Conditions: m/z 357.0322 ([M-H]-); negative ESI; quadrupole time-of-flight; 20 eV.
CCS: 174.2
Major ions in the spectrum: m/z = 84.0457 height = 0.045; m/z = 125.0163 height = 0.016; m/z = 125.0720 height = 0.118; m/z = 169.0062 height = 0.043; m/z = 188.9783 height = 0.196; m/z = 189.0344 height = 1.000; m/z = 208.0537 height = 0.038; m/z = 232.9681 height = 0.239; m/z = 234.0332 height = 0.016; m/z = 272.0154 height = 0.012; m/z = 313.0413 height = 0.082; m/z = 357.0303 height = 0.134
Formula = C14H15ClN2O5S
Smiles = n1oc(CC)c(NS(=O)(=O)c2cc(Cl)cc(C(=O)O)c2C)c1C
